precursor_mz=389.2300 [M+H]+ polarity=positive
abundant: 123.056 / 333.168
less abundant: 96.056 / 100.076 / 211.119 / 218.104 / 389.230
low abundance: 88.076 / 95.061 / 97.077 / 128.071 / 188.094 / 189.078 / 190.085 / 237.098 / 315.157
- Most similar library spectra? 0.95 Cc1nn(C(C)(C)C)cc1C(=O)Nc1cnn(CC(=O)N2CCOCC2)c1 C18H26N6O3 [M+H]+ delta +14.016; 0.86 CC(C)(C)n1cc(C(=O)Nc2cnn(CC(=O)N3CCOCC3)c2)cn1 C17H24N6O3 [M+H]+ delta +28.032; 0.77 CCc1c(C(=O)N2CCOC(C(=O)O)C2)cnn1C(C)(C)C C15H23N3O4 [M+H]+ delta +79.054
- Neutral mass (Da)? 388.2223
- Formulas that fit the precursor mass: C19H28N6O3 (+1.1 ppm), C24H33FOS (-2.3 ppm), C13H33ClN6O5 (+6.8 ppm), C12H33N6O6P (+7.2 ppm), C19H33FN2O3S (+8.1 ppm); 63 CHNOPSFCl formulas within 10 ppm
- Determine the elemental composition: C19H28N6O3
- Proposed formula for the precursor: C19H29N6O3+
- Top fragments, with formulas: 333.168 C15H21N6O3+, 218.104 C10H12N5O+, 123.056 C6H7N2O+, 100.076 C5H10NO+, 96.056 C4H6N3+
- Chemical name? 1-tert-butyl-5-ethyl-N-{1-[2-(morpholin-4-yl)-2-oxoethyl]-1H-pyrazol-4-yl}-1H-pyrazole-4-carboxamide
- SMILES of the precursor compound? CCc1c(C(=O)Nc2cnn(CC(=O)N3CCOCC3)c2)cnn1C(C)(C)C
- Instrument: Bruker timsTOF Pro 2
- Energy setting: stepped 20/40/60 eV
- CCS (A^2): 210.2
